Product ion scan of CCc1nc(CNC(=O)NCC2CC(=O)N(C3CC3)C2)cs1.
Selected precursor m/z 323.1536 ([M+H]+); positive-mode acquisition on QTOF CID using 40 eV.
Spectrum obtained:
S, over 30%:
126.038 [C6H8NS+]
M, 5 to 30%:
128.034 / 70.995
W, up to 5%:
143.064 [C6H11N2S+] / 72.081 [C4H10N+]
CCS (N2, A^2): 169.2
